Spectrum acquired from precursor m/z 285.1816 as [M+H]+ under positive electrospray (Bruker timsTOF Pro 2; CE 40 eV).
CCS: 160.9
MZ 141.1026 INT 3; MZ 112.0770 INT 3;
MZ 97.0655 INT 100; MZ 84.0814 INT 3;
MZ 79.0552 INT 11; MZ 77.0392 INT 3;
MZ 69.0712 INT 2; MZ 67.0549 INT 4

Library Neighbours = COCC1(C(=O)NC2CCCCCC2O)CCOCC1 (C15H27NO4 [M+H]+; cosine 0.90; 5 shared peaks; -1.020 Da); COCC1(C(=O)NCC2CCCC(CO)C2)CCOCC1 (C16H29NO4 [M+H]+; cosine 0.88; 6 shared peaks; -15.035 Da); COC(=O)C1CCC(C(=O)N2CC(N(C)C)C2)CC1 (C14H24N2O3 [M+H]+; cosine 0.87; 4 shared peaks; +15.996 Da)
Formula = C14H24N2O4
Fragments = 141.1026 C7H13N2O+, 112.0770 C6H10NO+, 97.0655 C6H9O+, 79.0552 C6H7+, 77.0392 C6H5+, 67.0549 C5H7+
Diagnostic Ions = 84.0814 = tetrahydropyridinium (piperidine type)
Groups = amide; methoxy; piperidine
Smiles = COCC1(C(=O)N2CCCC(C(N)=O)C2)CCOCC1
